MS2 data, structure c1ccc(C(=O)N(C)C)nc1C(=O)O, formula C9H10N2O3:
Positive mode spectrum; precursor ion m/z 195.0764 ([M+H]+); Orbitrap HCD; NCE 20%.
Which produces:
  92.049,4
  96.044,3
  106.065,3
  120.044,5
  140.034,45
  149.071,15
  167.081,42
  195.076,100
